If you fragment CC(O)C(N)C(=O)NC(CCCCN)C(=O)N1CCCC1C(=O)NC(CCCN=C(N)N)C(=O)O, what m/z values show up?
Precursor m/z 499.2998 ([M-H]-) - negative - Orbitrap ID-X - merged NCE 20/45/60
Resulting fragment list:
**dominant, >30%** 184.1445	228.1342	270.1559	499.2995
**intermediate, 5-30%** 73.0400	131.0818	144.1136	173.1036	181.1337	184.1082	226.1663	413.2514
